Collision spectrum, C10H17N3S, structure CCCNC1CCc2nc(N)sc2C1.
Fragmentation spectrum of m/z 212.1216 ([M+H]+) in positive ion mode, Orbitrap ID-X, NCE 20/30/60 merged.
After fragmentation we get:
strong (>30%): 153.0479
medium (5-30%): 67.0539 94.0649 95.0489 99.0261 111.0261 126.0371 212.1214
weak (<5%): 44.9792 82.0648 127.0323 151.0325
